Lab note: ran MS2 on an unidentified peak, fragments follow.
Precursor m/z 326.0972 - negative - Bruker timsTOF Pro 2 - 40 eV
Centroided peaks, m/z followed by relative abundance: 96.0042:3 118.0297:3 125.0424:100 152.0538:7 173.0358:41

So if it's [M-H]-, the molecule itself is 326.0972 + 1.0073 = 327.1045 Da.
Accurate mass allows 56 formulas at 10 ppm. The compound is C17H17N3O2S (+1.0 ppm, 11 rings plus double bonds).
Product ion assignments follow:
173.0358 C9H5N2O2-, loss of C8H11NS
152.0538 C8H10NS-, loss of C9H6N2O2
118.0297 C7H4NO-, loss of C10H12N2OS
96.0042 C5H4S-, loss of C12H12N3O2
Candidate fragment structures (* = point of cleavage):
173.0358 *C(=O)Nc1ccc2c(c1)C(=O)NC2
152.0538 *c1scnc1C1CCCC1
Top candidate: 4-cyclopentyl-N-(3-oxo-2,3-dihydro-1H-isoindol-5-yl)-1,3-thiazole-5-carboxamide, C17H17N3O2S, SMILES O=C1NCc2ccc(NC(=O)c3scnc3C3CCCC3)cc21
